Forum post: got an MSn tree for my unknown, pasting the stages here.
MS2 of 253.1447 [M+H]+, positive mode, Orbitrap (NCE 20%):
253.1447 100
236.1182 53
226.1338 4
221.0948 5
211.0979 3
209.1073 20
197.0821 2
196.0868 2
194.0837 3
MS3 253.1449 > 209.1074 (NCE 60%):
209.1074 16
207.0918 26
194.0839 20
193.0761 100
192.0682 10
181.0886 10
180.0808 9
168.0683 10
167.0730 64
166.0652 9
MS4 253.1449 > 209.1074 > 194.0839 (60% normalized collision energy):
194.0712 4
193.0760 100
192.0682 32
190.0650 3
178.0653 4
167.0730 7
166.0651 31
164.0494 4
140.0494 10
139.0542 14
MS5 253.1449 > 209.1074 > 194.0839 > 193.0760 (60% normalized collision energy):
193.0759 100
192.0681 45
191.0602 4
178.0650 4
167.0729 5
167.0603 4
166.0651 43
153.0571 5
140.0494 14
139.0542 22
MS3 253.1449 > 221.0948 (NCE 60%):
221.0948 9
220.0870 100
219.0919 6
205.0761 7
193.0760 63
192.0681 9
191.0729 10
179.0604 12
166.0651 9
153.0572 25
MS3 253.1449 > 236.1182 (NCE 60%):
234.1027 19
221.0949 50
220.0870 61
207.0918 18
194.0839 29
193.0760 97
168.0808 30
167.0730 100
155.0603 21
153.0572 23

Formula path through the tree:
C15H17N4+ -(CH4N2)-> C14H13N2+ -(CH3)-> C13H10N2+ -(H)-> C13H9N2+
C15H17N4+ -(CH6N)-> C14H11N3+
C15H17N4+ -(H3N)-> C15H14N3+
Question: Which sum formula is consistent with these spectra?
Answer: C15H16N4
Question: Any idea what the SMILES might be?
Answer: CC1CCN(c2cccc(-n3cccn3)c2C#N)C1
